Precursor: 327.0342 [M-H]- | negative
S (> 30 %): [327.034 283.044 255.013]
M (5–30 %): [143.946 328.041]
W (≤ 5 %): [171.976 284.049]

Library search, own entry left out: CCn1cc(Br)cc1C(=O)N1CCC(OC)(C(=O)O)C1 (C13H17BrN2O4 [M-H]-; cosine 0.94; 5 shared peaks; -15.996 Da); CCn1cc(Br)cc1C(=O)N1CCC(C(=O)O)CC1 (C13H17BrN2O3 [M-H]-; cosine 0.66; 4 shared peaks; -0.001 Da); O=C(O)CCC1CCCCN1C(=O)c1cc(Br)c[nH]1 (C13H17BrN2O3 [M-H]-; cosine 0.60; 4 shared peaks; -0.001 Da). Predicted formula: C13H17BrN2O3. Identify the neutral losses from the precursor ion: CO2 (carbon dioxide) to 283.044. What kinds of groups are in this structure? carboxylic acid, amide, piperidine, aryl bromide. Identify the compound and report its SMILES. c1c(Br)cn(CC)c1C(=O)N1CCCC(C(=O)O)C1. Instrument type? Bruker timsTOF Pro 2. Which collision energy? 20 eV. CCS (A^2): 177.8.
